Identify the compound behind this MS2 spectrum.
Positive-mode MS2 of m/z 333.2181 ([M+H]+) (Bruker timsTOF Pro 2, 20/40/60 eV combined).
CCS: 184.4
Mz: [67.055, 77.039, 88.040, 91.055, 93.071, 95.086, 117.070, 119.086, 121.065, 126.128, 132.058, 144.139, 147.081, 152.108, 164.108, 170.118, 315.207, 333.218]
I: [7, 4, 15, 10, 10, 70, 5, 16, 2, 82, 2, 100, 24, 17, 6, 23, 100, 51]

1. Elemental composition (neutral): C19H28N2O3
2. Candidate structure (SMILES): Cc1cccc2c1OCC(NC(=O)N(C)CC1CCCCC1O)C2
3. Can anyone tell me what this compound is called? 3-[(2-hydroxycyclohexyl)methyl]-3-methyl-1-(8-methyl-3,4-dihydro-2H-1-benzopyran-3-yl)urea
